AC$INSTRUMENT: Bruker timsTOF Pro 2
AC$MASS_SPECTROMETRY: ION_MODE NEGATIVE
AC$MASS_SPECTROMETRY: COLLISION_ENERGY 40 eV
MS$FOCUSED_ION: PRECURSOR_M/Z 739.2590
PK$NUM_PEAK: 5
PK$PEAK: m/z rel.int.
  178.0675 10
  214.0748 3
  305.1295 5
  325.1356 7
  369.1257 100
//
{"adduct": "[2M-H]-", "neutral_mass": "370.1329", "formula": "C20H19FN2O4", "fragments": "369.1257 C20H18FN2O4-, 325.1356 C19H18FN2O2-, 305.1295 C19H17N2O2-, 178.0675 C10H9FNO-", "rdbe": "12", "smiles": "O=C(NC(Cc1ccccc1)C(=O)O)c1cc(N2CCCC2=O)ccc1F"}
